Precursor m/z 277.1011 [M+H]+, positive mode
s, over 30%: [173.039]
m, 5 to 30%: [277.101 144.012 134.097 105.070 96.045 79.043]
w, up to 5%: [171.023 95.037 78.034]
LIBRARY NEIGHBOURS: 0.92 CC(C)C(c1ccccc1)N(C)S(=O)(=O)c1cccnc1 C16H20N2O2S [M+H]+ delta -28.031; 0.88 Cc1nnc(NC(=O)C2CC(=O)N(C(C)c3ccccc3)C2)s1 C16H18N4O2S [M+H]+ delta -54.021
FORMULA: C14H16N2O2S
FRAGMENTS: 144.012 C5H6NO2S+; 134.097 C9H12N+; 105.070 C8H9+; 79.043 C5H5N+
GROUPS: sulfonamide; benzene ring; pyridine
SMILES: CC(c1ccccc1)N(C)S(=O)(=O)c1cccnc1
INSTRUMENT: Bruker timsTOF Pro 2
COLLISION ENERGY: stepped 20/40/60 eV
CCS: 157.6
